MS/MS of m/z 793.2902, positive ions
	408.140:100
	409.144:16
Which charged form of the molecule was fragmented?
[2M+Na]+
Determine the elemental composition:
C19H22F3NO4
The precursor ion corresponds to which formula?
C38H44F6N2NaO8+
Instrument:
Bruker timsTOF Pro 2
Energy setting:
stepped 20/40/60 eV
Collision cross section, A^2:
260.9
